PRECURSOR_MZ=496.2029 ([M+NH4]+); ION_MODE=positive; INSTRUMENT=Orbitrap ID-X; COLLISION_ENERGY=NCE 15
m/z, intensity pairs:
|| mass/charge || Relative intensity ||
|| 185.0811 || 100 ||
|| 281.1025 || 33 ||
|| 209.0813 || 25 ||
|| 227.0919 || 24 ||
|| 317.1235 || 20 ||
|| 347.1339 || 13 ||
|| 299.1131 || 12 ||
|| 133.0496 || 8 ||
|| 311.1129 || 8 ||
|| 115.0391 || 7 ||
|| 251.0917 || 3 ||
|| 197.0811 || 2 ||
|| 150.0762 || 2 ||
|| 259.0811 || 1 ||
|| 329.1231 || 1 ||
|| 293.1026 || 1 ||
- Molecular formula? C20H30O13
- Structural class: Organic oxygen compounds > Organooxygen compounds > Carbohydrates and carbohydrate conjugates
- Structure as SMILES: COc1cc(OC2OC(COC3OCC(O)C(O)C3O)C(O)C(O)C2O)cc(OC)c1OC
